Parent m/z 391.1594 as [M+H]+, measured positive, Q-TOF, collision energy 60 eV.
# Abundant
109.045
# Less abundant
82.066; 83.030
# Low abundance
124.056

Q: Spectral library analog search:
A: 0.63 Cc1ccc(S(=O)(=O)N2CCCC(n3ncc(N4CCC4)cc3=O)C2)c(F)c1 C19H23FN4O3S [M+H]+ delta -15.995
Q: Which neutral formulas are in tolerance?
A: C21H24ClFN2O2 (+2.8 ppm), C18H30O5S2 (-3.4 ppm), C14H29ClF2N4S2 (+7.9 ppm); 121 CHNOPSFCl formulas within 10 ppm
Q: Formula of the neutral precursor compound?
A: C21H24ClFN2O2
Q: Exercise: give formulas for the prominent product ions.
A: 109.045 C7H6F+; 82.066 C5H8N+
Q: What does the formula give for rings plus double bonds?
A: 10
Q: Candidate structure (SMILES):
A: C1CC(NC(=O)C(C)Oc2ccccc2Cl)CCN1Cc1ccccc1F
